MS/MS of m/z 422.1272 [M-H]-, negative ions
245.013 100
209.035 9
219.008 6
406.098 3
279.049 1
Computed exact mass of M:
423.1350
Candidate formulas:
C23H22ClN3O3 (-1.2 ppm), C14H28Cl2FN3O6 (+1.3 ppm), C16H19ClFN9O2 (+2.5 ppm), C18H24F3NO5S (+4.1 ppm), C18H20ClF2N7O (-9.7 ppm); 184 CHNOPSFCl formulas within 10 ppm
Assigned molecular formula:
C23H22ClN3O3
Moieties:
amide; methoxy; benzene ring; pyridine; aryl chloride
Chemical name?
N1-[5-(3-chloro-4-methoxyphenyl)pyridin-2-yl]-N4-(propan-2-yl)benzene-1,4-dicarboxamide
Write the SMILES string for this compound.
COc1ccc(-c2ccc(NC(=O)c3ccc(C(=O)NC(C)C)cc3)nc2)cc1Cl
Which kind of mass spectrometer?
Bruker timsTOF Pro 2
Collision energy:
60 eV
Collision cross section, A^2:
222.5
